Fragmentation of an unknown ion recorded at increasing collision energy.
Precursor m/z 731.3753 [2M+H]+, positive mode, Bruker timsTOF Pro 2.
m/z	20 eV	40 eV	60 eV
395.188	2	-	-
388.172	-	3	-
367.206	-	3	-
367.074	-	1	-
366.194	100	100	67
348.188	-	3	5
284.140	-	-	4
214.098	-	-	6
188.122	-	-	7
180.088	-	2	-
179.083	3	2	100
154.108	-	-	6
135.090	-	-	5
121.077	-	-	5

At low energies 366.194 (C20H24N5O2+) dominates the spectrum; 179.083 (C9H11N2O2+) does so at high energies.
FORMULA: C20H23N5O2
SMILES: Cc1cc(C)cc(-c2cc(NC(=O)C3CCOC3c3nccn3C)[nH]n2)c1
